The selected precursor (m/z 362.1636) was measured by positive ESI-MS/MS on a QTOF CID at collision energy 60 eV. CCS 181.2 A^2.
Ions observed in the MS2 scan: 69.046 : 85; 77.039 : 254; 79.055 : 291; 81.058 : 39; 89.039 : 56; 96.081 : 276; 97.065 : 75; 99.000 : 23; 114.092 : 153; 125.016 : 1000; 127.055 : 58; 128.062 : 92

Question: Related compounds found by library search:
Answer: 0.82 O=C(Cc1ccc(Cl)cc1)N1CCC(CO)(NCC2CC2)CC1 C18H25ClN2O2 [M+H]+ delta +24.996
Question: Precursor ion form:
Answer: [M+H]+
Question: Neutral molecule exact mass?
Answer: 361.1557
Question: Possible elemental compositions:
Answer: C19H24ClN3O2 (+1.7 ppm), C18H24N3O3P (+2.2 ppm), C15H17F2N9 (-3.3 ppm), C17H20FN5O3 (+3.6 ppm), C25H19N3 (-4.4 ppm); 67 CHNOPSFCl formulas within 10 ppm
Question: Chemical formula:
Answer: C19H24ClN3O2
Question: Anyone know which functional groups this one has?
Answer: amide; alcohol; benzene ring; pyrazole; aryl chloride
Question: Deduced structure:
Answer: OC1CC(Cn2cccn2)CC1NC(=O)CCCc1ccccc1Cl
